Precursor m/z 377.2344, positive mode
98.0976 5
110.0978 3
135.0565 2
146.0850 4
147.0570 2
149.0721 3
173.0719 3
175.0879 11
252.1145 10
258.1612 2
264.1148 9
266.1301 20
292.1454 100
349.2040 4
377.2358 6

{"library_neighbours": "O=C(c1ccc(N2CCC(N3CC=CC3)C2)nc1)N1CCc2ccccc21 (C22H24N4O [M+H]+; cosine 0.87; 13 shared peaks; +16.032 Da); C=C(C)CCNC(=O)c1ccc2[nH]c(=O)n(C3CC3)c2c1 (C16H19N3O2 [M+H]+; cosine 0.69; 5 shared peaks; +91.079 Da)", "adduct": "[M+H]+", "candidate_formulas": "C23H28N4O (+2.2 ppm), C20H34F2O2S (+6.3 ppm), C12H28N10O4 (-6.3 ppm); 38 CHNOPSFCl formulas within 10 ppm", "formula": "C23H28N4O", "fragments": "292.1454 C18H18N3O+; 266.1301 C16H16N3O+; 175.0879 C10H11N2O+", "neutral_losses": "C5H11N (piperidine) to 292.1454", "name": "1-{6-[3-(piperidin-1-yl)pyrrolidin-1-yl]pyridine-3-carbonyl}-2,3-dihydro-1H-indole", "smiles": "O=C(c1ccc(N2CCC(N3CCCCC3)C2)nc1)N1CCc2ccccc21", "instrument": "Bruker timsTOF Pro 2", "collision_energy": "40 eV", "ccs": "196.4"}
